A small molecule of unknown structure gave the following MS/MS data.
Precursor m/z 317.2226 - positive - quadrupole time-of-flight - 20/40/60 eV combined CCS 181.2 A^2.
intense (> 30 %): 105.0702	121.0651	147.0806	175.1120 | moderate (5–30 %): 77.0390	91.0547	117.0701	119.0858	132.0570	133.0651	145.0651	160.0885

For [M+H]+ the neutral molecule weighs 317.2226 - 1.0073 = 316.2153.
12 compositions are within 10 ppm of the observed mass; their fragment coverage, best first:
C19H28N2O2 +0.8 ppm, 100%
C12H25FN8O +5.7 ppm, 42%
C14H29ClN6 +3.5 ppm, 33%
Most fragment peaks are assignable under C19H28N2O2, so it is kept (+0.8 ppm, RDBE 7).
Formulas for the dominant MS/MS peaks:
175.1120 C12H15O+, loss of C7H14N2O
147.0806 C10H11O+, loss of C9H18N2O
133.0651 C9H9O+, loss of C10H20N2O
121.0651 C8H9O+, loss of C11H20N2O
105.0702 C8H9+, loss of C11H20N2O2
Compound: CC(=O)N1CCC(NCc2ccc(C)cc2OCC2CC2)CC1; Formula: C19H28N2O2
